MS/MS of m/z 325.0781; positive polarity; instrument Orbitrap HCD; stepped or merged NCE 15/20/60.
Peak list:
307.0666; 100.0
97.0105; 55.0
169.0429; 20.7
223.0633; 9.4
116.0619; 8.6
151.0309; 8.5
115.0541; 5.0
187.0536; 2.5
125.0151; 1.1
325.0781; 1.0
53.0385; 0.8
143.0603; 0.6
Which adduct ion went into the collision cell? [M+H]+. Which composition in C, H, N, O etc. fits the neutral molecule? C15H17ClN2O2S. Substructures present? alcohol, urea, benzene ring, thiophene, aryl chloride. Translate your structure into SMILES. O=C(NCCC(O)c1cccc(Cl)c1)NCc1cccs1.
